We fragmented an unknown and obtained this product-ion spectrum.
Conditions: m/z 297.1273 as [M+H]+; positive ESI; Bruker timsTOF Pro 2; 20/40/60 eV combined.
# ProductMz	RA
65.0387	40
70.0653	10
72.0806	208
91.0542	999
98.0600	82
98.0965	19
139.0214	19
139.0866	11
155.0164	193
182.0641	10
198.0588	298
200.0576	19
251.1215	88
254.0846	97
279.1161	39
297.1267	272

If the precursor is [M+H]+, then M = 297.1273 - 1.0073 = 296.1200 Da.
Of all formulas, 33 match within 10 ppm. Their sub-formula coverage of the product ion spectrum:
C12H14F2N6O +1.0 ppm, 94%
C14H20N2O3S +1.9 ppm, 99%
C15H13FN6 +4.9 ppm, 83%
C8H21N6O2PS +5.4 ppm, 89%
With C14H20N2O3S, the peak at m/z 251.1215 becomes C13H19N2OS+; with C12H14F2N6O it stays unassigned.
The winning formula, C14H20N2O3S, shows a +1.9 ppm deviation and RDBE 6.
MS2 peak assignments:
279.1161 C14H19N2O2S+, loss of water (H2O)
254.0846 C12H16NO3S+, loss of C2H5N
251.1215 C13H19N2OS+, loss of CH2O2
198.0588 C9H12NO2S+, loss of C5H9NO
155.0164 C7H7O2S+, loss of C7H14N2O
98.0600 C5H8NO+, loss of C9H13NO2S
91.0542 C7H7+, loss of C7H14N2O3S
72.0806 C4H10N+, loss of C10H11NO3S
Putative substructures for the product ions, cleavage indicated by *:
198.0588 *C(C)NS(=O)(=O)c1cccc(C)c1
155.0164 *S(=O)(=O)c1cccc(C)c1
98.0600 *C(=O)N1CCCC1
91.0542 *c1cccc(C)c1
Answer: 3-methyl-N-[1-oxo-1-(pyrrolidin-1-yl)propan-2-yl]benzene-1-sulfonamide; C14H20N2O3S; Cc1cccc(S(=O)(=O)NC(C)C(=O)N2CCCC2)c1
